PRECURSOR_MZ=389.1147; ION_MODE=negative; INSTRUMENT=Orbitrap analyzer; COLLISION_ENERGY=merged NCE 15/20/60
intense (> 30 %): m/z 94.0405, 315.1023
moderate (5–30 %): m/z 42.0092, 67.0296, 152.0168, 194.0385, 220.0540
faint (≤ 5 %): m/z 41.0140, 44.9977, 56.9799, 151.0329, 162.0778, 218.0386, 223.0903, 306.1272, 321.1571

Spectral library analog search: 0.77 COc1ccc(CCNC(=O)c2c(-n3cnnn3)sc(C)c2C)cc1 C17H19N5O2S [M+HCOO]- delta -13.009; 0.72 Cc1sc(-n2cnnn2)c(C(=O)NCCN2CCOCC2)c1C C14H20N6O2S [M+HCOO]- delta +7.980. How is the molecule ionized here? [M+HCOO]-. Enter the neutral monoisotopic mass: 344.1168. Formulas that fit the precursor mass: C15H21ClF4O2 (-0.4 ppm), C14H16N8OS (-0.8 ppm), C14H22ClN4O2P (-1.1 ppm), C17H20F3O2P (+3.5 ppm), C11H23ClFN4O3P (-4.5 ppm); 43 CHNOPSFCl formulas within 5 ppm. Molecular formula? C14H16N8OS. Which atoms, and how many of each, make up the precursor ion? C15H17N8O3S-. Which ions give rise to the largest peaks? 152.0168 C7H6NOS-, 94.0405 C4H4N3-, 67.0296 C3H3N2-. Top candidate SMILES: Cc1sc(-n2cnnn2)c(C(=O)NCCNc2ncccn2)c1C.
